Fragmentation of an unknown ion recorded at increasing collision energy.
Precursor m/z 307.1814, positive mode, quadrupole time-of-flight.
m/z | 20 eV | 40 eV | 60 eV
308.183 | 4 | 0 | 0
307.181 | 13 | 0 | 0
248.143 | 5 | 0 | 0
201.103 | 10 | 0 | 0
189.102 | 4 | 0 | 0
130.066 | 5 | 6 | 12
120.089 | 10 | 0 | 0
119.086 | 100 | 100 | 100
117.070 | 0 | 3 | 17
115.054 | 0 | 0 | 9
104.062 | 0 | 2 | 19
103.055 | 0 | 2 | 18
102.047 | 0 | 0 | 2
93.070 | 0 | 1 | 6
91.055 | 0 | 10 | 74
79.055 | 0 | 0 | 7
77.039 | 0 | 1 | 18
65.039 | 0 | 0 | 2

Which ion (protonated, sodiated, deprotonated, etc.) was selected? [M+H]+
What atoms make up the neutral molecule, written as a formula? C20H22N2O
Predicted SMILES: Cc1ccc(CN(C)C(=O)Cc2c[nH]c3ccccc23)c(C)c1
Molecule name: N-[(2,4-dimethylphenyl)methyl]-2-(1H-indol-3-yl)-N-methylacetamide
